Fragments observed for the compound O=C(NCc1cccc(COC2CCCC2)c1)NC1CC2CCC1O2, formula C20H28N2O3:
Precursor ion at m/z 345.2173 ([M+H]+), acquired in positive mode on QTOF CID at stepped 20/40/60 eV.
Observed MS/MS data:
77.039 (11, C6H5+), 79.055 (17, C6H7+), 91.055 (7, C7H7+), 94.066 (3, C6H8N+), 96.082 (26, C6H10N+), 97.066 (12, C6H9O+), 103.055 (5, C8H7+), 105.071 (12, C8H9+), 112.076 (6, C6H10NO+), 114.092 (66, C6H12NO+), 120.081 (22, C8H10N+), 146.061 (48, C9H8NO+), 163.087 (4, C9H11N2O+), 215.118 (3, C13H15N2O+), 216.137 (4), 241.135 (5, C15H17N2O+), 259.145 (100, C15H19N2O2+), 277.155 (3, C15H21N2O3+), 345.218 (10, C20H29N2O3+)
CCS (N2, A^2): 184.4
